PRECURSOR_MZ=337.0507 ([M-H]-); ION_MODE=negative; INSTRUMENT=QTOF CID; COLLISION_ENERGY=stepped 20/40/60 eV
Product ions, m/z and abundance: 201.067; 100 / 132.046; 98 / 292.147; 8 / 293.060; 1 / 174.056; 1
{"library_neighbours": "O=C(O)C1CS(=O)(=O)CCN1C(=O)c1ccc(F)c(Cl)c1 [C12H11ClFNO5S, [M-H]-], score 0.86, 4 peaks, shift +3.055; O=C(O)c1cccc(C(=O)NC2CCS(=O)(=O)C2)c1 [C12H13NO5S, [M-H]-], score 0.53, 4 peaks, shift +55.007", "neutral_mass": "338.0573", "formula": "C14H14N2O6S", "rdbe": "9", "smiles": "Cc1ccc2oc(C(=O)N3CCS(=O)(=O)CC3C(=O)O)cc2n1"}
